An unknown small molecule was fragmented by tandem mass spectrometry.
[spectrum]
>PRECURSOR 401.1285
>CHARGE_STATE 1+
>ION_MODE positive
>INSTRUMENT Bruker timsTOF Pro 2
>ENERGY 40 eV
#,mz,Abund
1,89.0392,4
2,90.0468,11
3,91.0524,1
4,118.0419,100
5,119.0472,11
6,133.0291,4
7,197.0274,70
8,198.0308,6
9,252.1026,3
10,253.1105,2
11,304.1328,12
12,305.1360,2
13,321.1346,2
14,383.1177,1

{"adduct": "[M+H]+", "formula": "C19H20N4O4S", "smiles": "CS(=O)(=O)Cc1ccc(C(=O)Nc2cccc(OCCn3cncn3)c2)cc1"}
